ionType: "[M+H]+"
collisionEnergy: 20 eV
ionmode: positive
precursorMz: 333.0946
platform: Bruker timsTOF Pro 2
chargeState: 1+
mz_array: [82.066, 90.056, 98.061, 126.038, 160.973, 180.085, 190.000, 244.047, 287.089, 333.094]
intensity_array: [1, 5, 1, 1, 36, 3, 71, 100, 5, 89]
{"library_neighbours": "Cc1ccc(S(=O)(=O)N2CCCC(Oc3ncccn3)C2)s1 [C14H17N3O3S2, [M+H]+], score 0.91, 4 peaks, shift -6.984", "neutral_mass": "332.0864", "candidate_formulas": "C11H20ClF2N2O3P (+1.5 ppm), C13H20N2O4S2 (+2.6 ppm), C8H12F4N6O4 (+5.1 ppm), C16H14ClFN4O (+10.0 ppm); 88 CHNOPSFCl formulas within 10 ppm", "formula": "C13H20N2O4S2", "precursor_ion": "C13H21N2O4S2+", "smiles": "Cc1ccsc1S(=O)(=O)N1CCC(N(C)CC(=O)O)CC1"}
